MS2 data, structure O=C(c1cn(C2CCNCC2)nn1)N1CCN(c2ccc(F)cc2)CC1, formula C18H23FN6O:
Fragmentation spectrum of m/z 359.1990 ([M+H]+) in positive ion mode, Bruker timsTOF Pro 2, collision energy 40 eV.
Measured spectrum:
high (30-100%):
84.0818 [C5H10N+], 181.1140 [C10H14FN2+], 82.0657 [C5H8N+]
mid (5-30%):
138.0722 [C8H9FN+], 150.0725 [C9H9FN+], 179.1006, 177.0816 [C10H10FN2+], 233.0846
CCS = 192.9
